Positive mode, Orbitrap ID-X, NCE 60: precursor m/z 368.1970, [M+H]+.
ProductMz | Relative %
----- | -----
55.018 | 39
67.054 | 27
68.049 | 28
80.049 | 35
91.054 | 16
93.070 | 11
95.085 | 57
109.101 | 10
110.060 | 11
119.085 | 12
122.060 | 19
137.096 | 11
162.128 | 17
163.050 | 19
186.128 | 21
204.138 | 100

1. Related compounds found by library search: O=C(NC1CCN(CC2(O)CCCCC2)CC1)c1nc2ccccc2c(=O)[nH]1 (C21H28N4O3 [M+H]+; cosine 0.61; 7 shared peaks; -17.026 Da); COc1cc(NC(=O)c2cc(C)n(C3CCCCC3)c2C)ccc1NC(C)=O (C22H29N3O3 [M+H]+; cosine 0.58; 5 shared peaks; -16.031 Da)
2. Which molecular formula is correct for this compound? C21H25N3O3
3. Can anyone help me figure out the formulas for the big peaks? 204.138 C13H18NO+, 95.085 C7H11+, 80.049 C5H6N+
4. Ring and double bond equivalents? 11
5. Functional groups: amide; lactam; benzene ring
6. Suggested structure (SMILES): O=C(CC1(Cn2cccc2)CCCCC1)Nc1ccc2c(c1)OCC(=O)N2
